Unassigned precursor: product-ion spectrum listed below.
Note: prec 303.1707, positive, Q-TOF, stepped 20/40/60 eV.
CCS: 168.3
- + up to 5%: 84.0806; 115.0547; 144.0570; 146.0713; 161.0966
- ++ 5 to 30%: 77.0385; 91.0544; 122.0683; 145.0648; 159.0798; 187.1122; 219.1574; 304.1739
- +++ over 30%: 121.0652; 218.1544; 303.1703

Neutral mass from [M+H-NH3]+: 303.1707 + 16.0193 = 319.1900 Da.
With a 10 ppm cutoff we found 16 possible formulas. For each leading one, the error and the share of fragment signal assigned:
C17H25N3O3 +1.2 ppm, 92%
C11H26N7O2P +4.4 ppm, 89%
C10H22FN9O2 +6.0 ppm, 89%
Equal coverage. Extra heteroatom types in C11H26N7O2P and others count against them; C17H25N3O3 stands (+1.2 ppm, RDBE 7).
Fragment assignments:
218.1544 C14H20NO+, loss of C3H3NO2
145.0648 C10H9O+, loss of C7H14N2O2
121.0652 C8H9O+, loss of C9H14N2O2
91.0544 C7H7+, loss of C10H16N2O3; benzyl/tropylium
77.0385 C6H5+, loss of C11H18N2O3; phenyl
Output: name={3-[2-(4-methoxyphenyl)azepan-1-yl]propanoyl}urea; formula=C17H25N3O3; smiles=C(=O)(CCN1CCCCCC1c1ccc(OC)cc1)NC(N)=O
